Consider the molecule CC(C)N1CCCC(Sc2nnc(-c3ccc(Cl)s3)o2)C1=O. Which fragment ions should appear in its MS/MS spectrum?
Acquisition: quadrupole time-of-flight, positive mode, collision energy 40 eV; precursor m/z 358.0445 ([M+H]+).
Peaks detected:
30-100%: 102.0376 130.0324 144.0845 172.0794
5-30%: 85.0111 87.0268 98.0607 126.0918 141.1152 142.9595
0-5%: 72.0815 99.0679 112.1123 140.1073 144.9515 184.9581 186.9729 215.0851 254.0149 310.0419
CCS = 181.8
